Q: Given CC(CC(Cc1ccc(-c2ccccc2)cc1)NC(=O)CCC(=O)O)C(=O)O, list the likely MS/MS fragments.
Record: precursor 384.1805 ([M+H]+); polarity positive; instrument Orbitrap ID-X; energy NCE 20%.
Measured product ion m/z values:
266.1542 : 100, 221.1328 : 5, 193.1014 : 5, 348.1596 : 4, 100.0393 : 4, 249.1278 : 3, 231.1174 : 3, 320.1650 : 2
